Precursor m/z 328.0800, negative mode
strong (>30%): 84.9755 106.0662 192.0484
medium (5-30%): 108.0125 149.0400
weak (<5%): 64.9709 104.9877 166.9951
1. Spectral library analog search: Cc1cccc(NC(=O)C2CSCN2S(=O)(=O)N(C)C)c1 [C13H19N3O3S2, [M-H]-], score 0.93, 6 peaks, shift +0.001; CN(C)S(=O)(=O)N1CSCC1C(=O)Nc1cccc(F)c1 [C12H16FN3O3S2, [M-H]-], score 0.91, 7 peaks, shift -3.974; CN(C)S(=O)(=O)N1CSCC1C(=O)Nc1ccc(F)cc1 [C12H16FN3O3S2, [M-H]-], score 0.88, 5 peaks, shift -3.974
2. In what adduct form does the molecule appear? [M-H]-
3. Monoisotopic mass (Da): 329.0868
4. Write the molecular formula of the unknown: C13H19N3O3S2
5. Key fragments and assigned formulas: 192.0484 C10H10NOS-; 166.9951 C3H7N2O2S2-; 108.0125 C2H6NO2S-; 106.0662 C7H8N-; 84.9755 C3HOS-
6. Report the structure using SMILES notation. N1(S(=O)(=O)N(C)C)CSCC1C(=O)Nc1ccccc1C
7. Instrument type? Bruker timsTOF Pro 2
8. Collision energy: 40 eV
9. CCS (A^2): 171.2
